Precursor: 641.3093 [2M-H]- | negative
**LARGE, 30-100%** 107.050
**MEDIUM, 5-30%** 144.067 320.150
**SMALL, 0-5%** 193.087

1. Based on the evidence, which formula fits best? C17H23NO5
2. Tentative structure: Cc1ccccc1OCCCC(=O)N1CCOC(CC(=O)O)C1
3. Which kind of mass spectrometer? Bruker timsTOF Pro 2
4. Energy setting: 60 eV
5. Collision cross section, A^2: 249.1
